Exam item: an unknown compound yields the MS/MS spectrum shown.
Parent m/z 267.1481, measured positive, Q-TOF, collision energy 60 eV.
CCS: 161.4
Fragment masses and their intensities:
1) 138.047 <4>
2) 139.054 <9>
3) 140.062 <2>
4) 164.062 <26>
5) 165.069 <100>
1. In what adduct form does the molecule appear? [M+H]+
2. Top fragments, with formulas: 165.069 C13H9+; 164.062 C13H8+
3. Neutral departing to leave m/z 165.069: C4H10N2O
4. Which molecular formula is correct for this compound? C17H18N2O
5. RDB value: 10
6. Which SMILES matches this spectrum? CCNC(=O)CNC1c2ccccc2-c2ccccc21
